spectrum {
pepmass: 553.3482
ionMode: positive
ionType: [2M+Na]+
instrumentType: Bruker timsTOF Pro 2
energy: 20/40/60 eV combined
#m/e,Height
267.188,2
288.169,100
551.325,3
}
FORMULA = C14H23N3O2
